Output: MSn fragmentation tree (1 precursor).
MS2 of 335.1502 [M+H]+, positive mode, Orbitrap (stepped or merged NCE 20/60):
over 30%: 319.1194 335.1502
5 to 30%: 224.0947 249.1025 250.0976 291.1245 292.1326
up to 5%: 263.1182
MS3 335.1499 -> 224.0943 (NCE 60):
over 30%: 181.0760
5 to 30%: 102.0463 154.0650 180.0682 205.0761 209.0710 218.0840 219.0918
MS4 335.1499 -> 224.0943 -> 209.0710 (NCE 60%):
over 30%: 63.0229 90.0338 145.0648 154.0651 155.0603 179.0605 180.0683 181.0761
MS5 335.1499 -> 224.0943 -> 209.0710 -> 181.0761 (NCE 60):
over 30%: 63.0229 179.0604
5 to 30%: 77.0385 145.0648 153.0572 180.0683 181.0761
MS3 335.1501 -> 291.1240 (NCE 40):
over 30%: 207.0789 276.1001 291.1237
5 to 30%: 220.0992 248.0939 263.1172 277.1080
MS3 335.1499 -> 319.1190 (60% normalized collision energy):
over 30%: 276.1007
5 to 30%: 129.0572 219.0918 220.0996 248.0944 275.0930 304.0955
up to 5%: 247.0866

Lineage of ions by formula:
C19H19N4O2+ -(C5H7N2O)-> C14H12N2O+ -(CH3)-> C13H9N2O+ -(CO)-> C12H9N2+
C19H19N4O2+ -(C2H4O)-> C17H15N4O+
C19H19N4O2+ -(CH4)-> C18H15N4O2+
{"formula": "C19H18N4O2", "class": "Benzimidazoles / Phenylbenzimidazoles", "smiles": "COc1ccc(-c2nc3ccc(C4=NNC(=O)CC4C)cc3[nH]2)cc1", "name": "pimobendan"}
